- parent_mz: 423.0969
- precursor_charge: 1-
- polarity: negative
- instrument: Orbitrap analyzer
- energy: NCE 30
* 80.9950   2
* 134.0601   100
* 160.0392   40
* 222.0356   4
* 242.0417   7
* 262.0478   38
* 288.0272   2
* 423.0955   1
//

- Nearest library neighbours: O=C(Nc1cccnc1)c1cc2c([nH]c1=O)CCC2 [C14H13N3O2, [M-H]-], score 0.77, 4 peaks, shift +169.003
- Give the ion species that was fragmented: [M-H]-
- What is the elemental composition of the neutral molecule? C20H16F4N2O4
- Molecular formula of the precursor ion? C20H15F4N2O4-
- Which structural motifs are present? amide, ketone, benzene ring
- Elucidated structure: CC(=O)c1ccc(NC(=O)C(F)(F)C(F)(F)C(=O)Nc2ccc(C(C)=O)cc2)cc1
- What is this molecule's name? N,N'-bis(4-acetylphenyl)-2,2,3,3-tetrafluorobutanediamide
